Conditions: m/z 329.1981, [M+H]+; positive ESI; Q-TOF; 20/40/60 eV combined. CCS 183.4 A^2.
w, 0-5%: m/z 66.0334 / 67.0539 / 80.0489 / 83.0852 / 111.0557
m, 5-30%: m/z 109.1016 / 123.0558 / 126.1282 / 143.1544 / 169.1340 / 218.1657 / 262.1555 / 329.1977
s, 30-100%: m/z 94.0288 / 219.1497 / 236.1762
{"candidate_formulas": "C18H24N4O2 (+2.7 ppm), C10H29ClN8S (-4.9 ppm), C15H28N4O2S (-7.5 ppm), C13H22F2N8 (-8.3 ppm); 29 CHNOPSFCl formulas within 10 ppm", "formula": "C18H24N4O2", "smiles": "O=C(NCC(NC(=O)c1ccc[nH]1)C1CCCCC1)c1ccc[nH]1"}
